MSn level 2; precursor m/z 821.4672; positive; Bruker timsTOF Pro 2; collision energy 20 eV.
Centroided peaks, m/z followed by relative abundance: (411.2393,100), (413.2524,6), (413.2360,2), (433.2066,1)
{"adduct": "[2M+H]+", "formula": "C23H30N4O3", "fragments": "411.2393 C23H31N4O3+"}
